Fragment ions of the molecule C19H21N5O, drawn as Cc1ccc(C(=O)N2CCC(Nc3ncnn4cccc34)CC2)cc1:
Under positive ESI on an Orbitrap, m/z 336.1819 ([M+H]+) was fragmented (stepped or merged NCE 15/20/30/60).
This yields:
[65.0383,3][C5H5+]  [91.0539,34][C7H7+]  [109.0644,23]  [119.0489,100][C8H7O+]  [119.0595,15]  [202.1227,6][C13H16NO+]  [336.1818,68][C19H22N5O+]
